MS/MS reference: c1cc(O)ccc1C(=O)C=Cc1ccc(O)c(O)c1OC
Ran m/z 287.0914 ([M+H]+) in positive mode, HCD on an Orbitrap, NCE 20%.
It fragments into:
- 30-100%: 121.0285 [C7H5O2+] 245.0813 [C14H13O4+] 287.0919 [C16H15O5+] 193.0498 [C10H9O4+]
- 5-30%: 107.0492 [C7H7O+] 147.0442 [C9H7O2+] 139.0391 [C7H7O3+]
